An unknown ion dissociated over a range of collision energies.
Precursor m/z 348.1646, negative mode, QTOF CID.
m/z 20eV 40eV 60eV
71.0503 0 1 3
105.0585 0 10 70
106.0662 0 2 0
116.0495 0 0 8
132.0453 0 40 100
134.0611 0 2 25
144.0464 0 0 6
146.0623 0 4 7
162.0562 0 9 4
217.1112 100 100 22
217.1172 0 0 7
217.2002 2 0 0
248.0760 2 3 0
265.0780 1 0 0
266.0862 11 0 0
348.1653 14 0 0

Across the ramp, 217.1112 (C13H15NO2-) is the base peak at the low end and 132.0453 (C8H6NO-) at the high end.
{"adduct": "[M-H]-", "formula": "C19H27NO3S", "smiles": "C(=O)(COCC1CC1)Nc1cccc(CS(=O)C2CCCCC2)c1", "name": "N-{3-[(cyclohexanesulfinyl)methyl]phenyl}-2-(cyclopropylmethoxy)acetamide"}
